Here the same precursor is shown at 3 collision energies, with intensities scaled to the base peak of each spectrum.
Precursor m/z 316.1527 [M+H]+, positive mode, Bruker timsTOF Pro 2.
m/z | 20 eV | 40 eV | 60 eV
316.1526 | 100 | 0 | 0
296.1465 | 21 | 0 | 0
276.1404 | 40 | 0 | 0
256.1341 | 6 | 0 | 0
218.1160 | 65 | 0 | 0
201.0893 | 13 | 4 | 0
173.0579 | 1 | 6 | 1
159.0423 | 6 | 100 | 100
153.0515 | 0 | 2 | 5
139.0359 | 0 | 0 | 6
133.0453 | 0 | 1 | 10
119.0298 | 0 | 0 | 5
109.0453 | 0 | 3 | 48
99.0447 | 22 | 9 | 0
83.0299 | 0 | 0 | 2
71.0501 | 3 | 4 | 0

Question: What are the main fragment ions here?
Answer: 296.1465 C16H20F2NO2+; 276.1404 C16H19FNO2+; 218.1160 C11H15F3N+; 201.0893 C11H12F3+; 109.0453 C7H6F+; 99.0447 C5H7O2+
Question: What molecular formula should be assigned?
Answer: C16H20F3NO2
Question: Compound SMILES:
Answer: CC(C)(CNC(=O)C1CCOC1)c1ccc(C(F)(F)F)cc1
